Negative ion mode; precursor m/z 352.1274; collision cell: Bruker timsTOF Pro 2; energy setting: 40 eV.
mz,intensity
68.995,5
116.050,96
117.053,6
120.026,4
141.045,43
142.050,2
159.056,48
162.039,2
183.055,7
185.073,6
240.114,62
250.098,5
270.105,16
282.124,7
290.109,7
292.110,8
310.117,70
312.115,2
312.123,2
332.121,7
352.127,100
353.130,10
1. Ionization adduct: [M-H]-
2. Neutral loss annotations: FH (hydrogen fluoride) to 332.121; C2H2O (ketene) to 310.117
3. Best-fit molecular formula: C17H18F3N3O2
4. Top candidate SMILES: c1(C(=O)NC2CCC(C(F)(F)F)N(C(C)=O)C2)cccc2[nH]ccc12
